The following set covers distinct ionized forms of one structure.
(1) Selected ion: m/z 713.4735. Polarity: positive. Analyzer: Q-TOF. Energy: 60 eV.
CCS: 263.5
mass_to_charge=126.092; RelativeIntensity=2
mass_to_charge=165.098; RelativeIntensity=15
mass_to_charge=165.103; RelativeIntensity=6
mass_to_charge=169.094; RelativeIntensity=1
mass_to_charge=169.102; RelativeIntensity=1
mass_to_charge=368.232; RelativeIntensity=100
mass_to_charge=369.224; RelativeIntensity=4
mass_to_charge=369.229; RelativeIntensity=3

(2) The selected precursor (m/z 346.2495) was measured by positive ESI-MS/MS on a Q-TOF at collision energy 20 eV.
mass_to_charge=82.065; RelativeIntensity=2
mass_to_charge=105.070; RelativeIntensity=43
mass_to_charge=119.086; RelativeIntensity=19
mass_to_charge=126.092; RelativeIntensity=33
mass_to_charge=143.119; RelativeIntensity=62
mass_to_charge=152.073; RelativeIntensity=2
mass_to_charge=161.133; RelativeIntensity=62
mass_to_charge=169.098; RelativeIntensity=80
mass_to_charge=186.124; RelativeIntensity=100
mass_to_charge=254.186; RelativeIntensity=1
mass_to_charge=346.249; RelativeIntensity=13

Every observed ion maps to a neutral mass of 345.2421 from 713.4735 as [2M+Na]+, 345.2422 from 346.2495 as [M+H]+.
Q: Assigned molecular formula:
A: C20H31N3O2
Q: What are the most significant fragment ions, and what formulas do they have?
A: from the [M+H]+ precursor, 186.124 C8H16N3O2+, 169.098 C8H13N2O2+, 161.133 C12H17+, 143.119 C7H15N2O+, 105.070 C8H9+
Q: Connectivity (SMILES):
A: Cc1ccccc1C(NC(=O)N1CCC(CC(N)=O)CC1)C(C)(C)C
